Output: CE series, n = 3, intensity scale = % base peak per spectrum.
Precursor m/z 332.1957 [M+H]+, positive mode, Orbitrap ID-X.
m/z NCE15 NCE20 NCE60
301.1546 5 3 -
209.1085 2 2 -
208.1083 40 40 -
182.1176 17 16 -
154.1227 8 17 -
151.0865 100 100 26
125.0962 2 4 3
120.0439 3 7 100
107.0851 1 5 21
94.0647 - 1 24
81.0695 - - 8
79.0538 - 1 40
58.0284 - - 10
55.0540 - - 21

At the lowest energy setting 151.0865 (C8H11N2O+) is the base peak; at the highest, 120.0439 (C7H6NO+) is.
Assigned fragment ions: 208.1083 C10H14N3O2+; 182.1176 C10H16NO2+; 154.1227 C9H16NO+; 151.0865 C8H11N2O+; 120.0439 C7H6NO+; 107.0851 C8H11+; 94.0647 C6H8N+; 79.0538 C6H7+. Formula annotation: C18H25N3O3. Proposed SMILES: CNC(=O)c1ccc(NC(=O)CNC(=O)CCC2CCCC2)cc1.
